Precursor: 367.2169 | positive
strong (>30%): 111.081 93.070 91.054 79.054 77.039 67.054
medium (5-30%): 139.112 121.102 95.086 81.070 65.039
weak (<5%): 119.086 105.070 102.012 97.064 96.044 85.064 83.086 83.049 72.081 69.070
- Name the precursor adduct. [M+H]+
- Possible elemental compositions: C26H26N2 (+0.1 ppm), C18H30N4O2S (+1.8 ppm), C15H34N4O2S2 (-7.4 ppm), C13H28F2N8S (-8.0 ppm), C18H35FO2S2 (+9.2 ppm); 38 CHNOPSFCl formulas within 10 ppm
- Elemental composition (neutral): C18H30N4O2S
- Fragmentation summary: 111.081 C7H11O+, 93.070 C7H9+, 79.054 C6H7+, 77.039 C6H5+, 67.054 C5H7+
- Best-matching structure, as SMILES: CCCN(CC(=O)Nc1nncs1)C1CC(OCC)C12CCCCC2
- Name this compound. 2-({3-ethoxyspiro[3.5]nonan-1-yl}(propyl)amino)-N-(1,3,4-thiadiazol-2-yl)acetamide
- Instrument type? Bruker timsTOF Pro 2
- Energy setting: 60 eV
- CCS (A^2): 191.6
